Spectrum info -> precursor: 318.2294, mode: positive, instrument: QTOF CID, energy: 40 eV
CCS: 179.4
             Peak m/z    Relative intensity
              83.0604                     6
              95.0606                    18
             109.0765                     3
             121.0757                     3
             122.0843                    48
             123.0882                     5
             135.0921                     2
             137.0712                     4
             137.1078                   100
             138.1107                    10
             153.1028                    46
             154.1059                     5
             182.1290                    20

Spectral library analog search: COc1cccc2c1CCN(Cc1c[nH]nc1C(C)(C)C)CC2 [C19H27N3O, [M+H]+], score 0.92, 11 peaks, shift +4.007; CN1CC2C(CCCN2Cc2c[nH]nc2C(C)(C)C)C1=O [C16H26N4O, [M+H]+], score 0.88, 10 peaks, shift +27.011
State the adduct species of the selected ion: [M+H]+
Formulas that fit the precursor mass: C17H27N5O (+1.8 ppm), C15H32N3O2P (-3.4 ppm), C16H32ClN3O (-4.0 ppm), C12H27F4N5 (+5.9 ppm), C16H31NO5 (+6.0 ppm); 8 CHNOPSFCl formulas within 10 ppm
Provide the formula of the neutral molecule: C17H27N5O
Elucidated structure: Cn1nccc1C1OCCC1CNCc1c[nH]nc1C(C)(C)C
Compound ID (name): [(3-tert-butyl-1H-pyrazol-4-yl)methyl]({[(2R,3S)-2-(1-methyl-1H-pyrazol-5-yl)oxolan-3-yl]methyl})amine
